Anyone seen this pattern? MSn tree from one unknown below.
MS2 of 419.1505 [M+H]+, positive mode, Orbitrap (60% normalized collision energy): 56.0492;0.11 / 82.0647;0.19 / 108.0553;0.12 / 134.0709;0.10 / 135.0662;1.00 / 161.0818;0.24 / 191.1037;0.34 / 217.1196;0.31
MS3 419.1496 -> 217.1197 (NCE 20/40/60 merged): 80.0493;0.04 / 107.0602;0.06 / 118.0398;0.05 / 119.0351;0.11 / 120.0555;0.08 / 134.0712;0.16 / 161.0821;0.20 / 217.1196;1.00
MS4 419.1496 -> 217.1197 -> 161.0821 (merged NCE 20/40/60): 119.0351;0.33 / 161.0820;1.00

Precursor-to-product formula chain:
C18H21ClFN8O+ -(C8H8ClFN2O)-> C10H13N6+ -(C2H4N2)-> C8H9N4+
- So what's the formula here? C18H20ClFN8O
- What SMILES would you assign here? CCn1nnc2c(N3CCN(CC(=O)Nc4ccc(F)c(Cl)c4)CC3)ncnc21
